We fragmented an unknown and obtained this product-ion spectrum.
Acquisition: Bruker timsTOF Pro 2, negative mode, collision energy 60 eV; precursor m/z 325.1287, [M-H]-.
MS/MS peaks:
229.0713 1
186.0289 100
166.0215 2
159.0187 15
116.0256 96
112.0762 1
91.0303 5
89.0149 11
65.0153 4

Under [M-H]-, neutral M equals 325.1287 + 1.0073 = 326.1360 Da.
Of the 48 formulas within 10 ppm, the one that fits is C15H17F3N4O (+1.6 ppm, RDBE 8).
Top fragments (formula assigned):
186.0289 C7H3F3N3-, loss of C8H13NO
159.0187 C6H2F3N2-, loss of C9H14N2O
116.0256 C6H2N3-, loss of C9H14F3NO
For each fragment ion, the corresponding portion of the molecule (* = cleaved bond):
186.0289 *Nc1nc(C(F)(F)F)ccc1C#N
159.0187 *Nc1nc(C(F)(F)F)ccc1*
116.0256 *Nc1nc(*)ccc1C#N
Final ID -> C(=O)(NCCNc1nc(C(F)(F)F)ccc1C#N)C1CCCC1 | C15H17F3N4O
